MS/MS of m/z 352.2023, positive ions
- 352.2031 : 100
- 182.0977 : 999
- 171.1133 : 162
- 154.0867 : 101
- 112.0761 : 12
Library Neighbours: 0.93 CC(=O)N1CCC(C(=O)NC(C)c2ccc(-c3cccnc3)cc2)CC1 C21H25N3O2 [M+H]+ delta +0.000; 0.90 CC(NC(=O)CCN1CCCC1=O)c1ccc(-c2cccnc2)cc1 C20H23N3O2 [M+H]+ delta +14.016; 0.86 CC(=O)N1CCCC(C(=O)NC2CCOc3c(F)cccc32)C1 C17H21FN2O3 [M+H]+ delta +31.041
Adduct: [M+H]+
Neutral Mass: 351.1947
Formula: C21H25N3O2
Fragments: 182.0977 C13H12N+; 171.1133 C8H15N2O2+; 154.0867 C8H12NO2+
Smiles: CC(=O)N1CCCC(C(=O)NC(C)c2ccc(-c3cccnc3)cc2)C1
Name: 1-acetyl-N-{1-[4-(pyridin-3-yl)phenyl]ethyl}piperidine-3-carboxamide
Instrument: Bruker timsTOF Pro 2
Collision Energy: 20 eV
Ccs: 187.5
